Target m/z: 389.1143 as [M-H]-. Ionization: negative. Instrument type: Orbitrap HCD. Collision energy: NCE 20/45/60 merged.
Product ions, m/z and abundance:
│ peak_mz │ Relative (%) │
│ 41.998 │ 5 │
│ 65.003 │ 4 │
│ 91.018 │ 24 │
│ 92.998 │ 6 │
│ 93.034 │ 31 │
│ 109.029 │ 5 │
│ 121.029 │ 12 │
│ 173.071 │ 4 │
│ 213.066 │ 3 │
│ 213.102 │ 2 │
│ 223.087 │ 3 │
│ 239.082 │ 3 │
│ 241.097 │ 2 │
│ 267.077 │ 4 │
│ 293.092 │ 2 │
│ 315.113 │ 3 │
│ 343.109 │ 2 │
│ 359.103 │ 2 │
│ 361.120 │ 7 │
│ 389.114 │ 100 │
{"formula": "C22H18N2O5", "smiles": "O=C(Nc1ccc2c(c1)N(C(=O)c1ccco1)CCC2)c1ccc2c(c1)OCO2"}
